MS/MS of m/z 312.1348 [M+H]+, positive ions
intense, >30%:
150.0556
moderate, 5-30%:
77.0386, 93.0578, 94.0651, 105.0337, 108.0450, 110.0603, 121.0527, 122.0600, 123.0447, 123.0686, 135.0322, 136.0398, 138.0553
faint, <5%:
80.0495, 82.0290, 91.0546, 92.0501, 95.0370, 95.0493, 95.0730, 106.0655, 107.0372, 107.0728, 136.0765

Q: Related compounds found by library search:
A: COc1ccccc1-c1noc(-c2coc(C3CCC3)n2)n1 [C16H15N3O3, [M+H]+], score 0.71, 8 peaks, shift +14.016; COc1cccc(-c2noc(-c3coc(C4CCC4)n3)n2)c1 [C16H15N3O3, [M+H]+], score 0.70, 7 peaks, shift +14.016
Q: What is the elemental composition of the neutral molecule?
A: C17H17N3O3
Q: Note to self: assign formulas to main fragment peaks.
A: 150.0556 C8H8NO2+, 138.0553 C7H8NO2+, 136.0398 C7H6NO2+, 121.0527 C7H7NO+, 110.0603 C6H8NO+, 108.0450 C6H6NO+, 93.0578 C6H7N+, 77.0386 C6H5+
Q: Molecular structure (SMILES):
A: COc1ccc(OC)c(NCc2nnc(-c3ccccc3)o2)c1
Q: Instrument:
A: Bruker timsTOF Pro 2
Q: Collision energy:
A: 60 eV
Q: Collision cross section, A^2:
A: 176.4
